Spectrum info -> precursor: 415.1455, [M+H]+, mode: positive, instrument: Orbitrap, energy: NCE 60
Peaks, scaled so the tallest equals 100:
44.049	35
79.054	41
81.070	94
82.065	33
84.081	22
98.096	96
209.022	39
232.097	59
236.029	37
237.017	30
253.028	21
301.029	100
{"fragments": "301.029 C11H7F6O3+; 98.096 C6H12N+; 81.070 C6H9+", "formula": "C17H20F6N2O3", "rdbe": "6", "class": "Benzoic acids and derivatives", "name": "flecainide", "smiles": "O=C(NCC1CCCCN1)c1cc(OCC(F)(F)F)ccc1OCC(F)(F)F"}
